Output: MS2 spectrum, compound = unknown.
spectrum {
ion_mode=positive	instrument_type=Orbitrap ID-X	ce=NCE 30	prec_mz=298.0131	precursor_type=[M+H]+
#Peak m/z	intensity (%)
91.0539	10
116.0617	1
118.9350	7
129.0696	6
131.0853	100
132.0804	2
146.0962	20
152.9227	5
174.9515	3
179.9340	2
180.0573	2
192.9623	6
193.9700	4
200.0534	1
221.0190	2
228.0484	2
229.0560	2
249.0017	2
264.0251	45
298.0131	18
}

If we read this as [M+H]+, the neutral should be 298.0131 - 1.0073 = 297.0058 Da.
Formula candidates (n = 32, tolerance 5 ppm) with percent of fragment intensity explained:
C10H13ClFNO2S2 -0.7 ppm, 90%
C8H9F2N3O3S2 +1.6 ppm, 82%
C5H14Cl2FN5S2 +2.2 ppm, 84%
C13H12ClNOS2 +3.2 ppm, 94%
C12H12NO2PS2 +3.8 ppm, 92%
Scoring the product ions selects C13H12ClNOS2 (mass error +3.2 ppm, RDBE 8).
Product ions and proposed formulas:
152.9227 C3H2ClOS2+, loss of C10H11N
146.0962 C10H12N+, loss of C3HClOS2
131.0853 C10H11+, loss of C3H2ClNOS2
129.0696 C10H9+, loss of C3H4ClNOS2
91.0539 C7H7+, loss of C6H6ClNOS2; benzyl/tropylium
Conclusion: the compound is c1(=O)ssc(N2CCc3ccccc3C2C)c1Cl, formula C13H12ClNOS2.
